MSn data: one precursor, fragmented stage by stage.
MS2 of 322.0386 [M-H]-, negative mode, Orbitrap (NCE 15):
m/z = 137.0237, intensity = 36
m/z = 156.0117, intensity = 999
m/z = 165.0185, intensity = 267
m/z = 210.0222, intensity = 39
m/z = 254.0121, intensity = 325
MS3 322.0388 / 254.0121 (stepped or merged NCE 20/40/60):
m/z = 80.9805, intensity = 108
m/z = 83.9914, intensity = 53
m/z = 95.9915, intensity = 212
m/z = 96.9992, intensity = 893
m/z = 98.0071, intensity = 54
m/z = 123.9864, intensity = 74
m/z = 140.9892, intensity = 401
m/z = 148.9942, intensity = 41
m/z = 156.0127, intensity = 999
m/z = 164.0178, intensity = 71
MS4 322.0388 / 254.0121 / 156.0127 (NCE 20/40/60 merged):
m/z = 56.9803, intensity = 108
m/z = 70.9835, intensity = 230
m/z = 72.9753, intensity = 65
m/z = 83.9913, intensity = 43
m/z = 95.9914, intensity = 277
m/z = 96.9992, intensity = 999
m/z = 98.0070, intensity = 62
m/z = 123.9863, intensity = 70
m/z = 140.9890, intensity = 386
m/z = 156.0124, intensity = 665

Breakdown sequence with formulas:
C14H12NO6S-, minus C4H4O gives C10H8NO5S-, minus C4H2O3 gives C6H6NO2S-
{"formula": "C14H13NO6S", "smiles": "c1(NC(=O)C2C3C=CC(O3)C2C(=O)O)ccsc1C(=O)OC"}
